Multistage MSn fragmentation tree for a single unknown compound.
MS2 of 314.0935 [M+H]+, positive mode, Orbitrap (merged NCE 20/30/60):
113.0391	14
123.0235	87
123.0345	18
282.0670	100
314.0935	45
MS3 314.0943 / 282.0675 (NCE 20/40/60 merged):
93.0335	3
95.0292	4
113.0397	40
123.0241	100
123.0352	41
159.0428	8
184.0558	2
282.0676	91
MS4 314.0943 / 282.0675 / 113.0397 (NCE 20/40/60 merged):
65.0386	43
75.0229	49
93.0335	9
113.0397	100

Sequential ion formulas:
C16H13FN3O3+, minus CH4O gives C15H9FN3O2+
Based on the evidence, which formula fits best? C16H12FN3O3. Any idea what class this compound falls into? Benzophenones. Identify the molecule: Flubendazole. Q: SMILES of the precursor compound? COC(=O)Nc1nc2ccc(C(=O)c3ccc(F)cc3)cc2[nH]1.
